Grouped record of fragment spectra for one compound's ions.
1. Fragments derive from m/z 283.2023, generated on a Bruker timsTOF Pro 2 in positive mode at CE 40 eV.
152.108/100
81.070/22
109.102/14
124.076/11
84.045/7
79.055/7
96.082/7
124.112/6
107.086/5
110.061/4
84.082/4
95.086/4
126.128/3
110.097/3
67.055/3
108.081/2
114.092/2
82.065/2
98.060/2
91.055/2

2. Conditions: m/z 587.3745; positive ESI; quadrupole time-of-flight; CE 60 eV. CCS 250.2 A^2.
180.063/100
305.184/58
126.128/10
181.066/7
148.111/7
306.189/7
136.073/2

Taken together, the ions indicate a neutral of 282.1950 from 283.2023 as [M+H]+, 282.1926 from 587.3745 as [2M+Na]+.
formula	C15H26N2O3
fragments	from the [M+H]+ precursor, 152.108 C9H14NO+, 124.076 C7H10NO+, 109.102 C8H13+, 84.045 C4H6NO+, 81.070 C6H9+
smiles	CC(C)C(CNC(=O)N1CCC(C2CC2)CC1)C(=O)O
name	2-{[(4-cyclopropylpiperidine-1-carbonyl)amino]methyl}-3-methylbutanoic acid
